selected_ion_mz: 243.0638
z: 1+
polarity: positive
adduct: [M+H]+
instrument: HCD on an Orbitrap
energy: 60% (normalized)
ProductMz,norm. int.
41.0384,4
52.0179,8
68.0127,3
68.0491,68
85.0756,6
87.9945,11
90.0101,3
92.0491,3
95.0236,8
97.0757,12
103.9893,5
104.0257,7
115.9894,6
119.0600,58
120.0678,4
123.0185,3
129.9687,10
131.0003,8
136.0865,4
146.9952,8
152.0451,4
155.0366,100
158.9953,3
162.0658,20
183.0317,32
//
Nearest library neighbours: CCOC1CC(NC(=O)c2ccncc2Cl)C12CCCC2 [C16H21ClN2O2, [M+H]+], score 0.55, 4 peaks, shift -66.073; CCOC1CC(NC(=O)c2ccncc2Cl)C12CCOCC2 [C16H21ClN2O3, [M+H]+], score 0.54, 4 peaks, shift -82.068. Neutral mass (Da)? 242.0571. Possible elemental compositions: C9H19ClOS2 (-0.3 ppm), C9H11ClN4O2 (-2.2 ppm), C7H15O7P (+4.1 ppm); 14 CHNOPSFCl formulas within 5 ppm. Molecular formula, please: C9H11ClN4O2. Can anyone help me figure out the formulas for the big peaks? 183.0317 C8H8ClN2O+, 162.0658 C8H8N3O+, 68.0491 C4H6N+. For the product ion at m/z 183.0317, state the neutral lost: CH4N2O. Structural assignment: N=C1CCCN1Cc1nc(O)nc(O)c1Cl. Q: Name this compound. Tipiracil.
